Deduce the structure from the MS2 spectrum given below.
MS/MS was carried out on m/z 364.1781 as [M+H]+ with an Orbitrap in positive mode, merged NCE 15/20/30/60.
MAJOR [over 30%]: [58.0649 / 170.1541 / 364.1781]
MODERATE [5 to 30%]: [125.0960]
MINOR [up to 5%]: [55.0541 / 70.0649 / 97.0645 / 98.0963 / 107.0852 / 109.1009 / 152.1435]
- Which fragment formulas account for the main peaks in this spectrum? 170.1541 C10H20NO+, 125.0960 C8H13O+, 98.0963 C6H12N+, 58.0649 C3H8N+
- Write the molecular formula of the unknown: C19H26ClN3O2
- rdbe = 8
- Structure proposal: CC(C)C1(CO)CCCN(CCc2nc(-c3cccc(Cl)c3)no2)C1
